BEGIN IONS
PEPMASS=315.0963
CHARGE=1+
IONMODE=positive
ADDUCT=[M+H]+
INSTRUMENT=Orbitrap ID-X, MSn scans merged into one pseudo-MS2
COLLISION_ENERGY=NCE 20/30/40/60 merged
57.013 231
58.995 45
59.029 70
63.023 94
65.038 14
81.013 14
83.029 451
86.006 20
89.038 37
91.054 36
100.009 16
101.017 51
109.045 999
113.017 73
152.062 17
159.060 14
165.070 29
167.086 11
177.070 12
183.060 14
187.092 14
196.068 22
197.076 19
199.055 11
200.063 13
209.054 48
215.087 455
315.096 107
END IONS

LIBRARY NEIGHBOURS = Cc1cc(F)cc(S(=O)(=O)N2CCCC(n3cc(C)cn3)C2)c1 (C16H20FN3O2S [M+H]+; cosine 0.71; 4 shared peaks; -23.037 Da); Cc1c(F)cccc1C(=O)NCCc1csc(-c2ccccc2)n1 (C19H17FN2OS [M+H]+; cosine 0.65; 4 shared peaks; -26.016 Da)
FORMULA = C17H15FN2OS
FRAGMENTS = 215.087 C14H12FO+; 113.017 C4H5N2S+; 109.045 C7H6F+; 101.017 C3H5N2S+; 63.023 C5H3+
DIAGNOSTIC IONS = 109.045 = fluorobenzyl; 91.054 = benzyl/tropylium
SMILES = Fc1ccccc1COc1ccccc1CNc1nccs1
